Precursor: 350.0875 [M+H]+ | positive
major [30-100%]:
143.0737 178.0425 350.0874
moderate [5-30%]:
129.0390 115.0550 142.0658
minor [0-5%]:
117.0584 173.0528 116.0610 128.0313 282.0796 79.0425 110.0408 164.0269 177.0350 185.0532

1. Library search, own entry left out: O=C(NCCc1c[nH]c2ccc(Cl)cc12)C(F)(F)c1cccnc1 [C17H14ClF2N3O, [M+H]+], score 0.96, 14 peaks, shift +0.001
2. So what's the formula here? C17H14ClF2N3O
3. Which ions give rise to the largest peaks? 129.0390 C6H5F2N+, 128.0313 C6H4F2N+
4. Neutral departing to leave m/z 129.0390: C11H10ClN2O
5. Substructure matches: amide, benzene ring, pyridine, indole, aryl chloride
6. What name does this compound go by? N-[2-(7-chloro-1H-indol-3-yl)ethyl]-2,2-difluoro-2-(pyridin-3-yl)acetamide
7. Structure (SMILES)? O=C(NCCc1c[nH]c2c(Cl)cccc12)C(F)(F)c1cccnc1
8. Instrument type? Bruker timsTOF Pro 2
9. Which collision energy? 20/40/60 eV combined
10. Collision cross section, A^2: 165.3
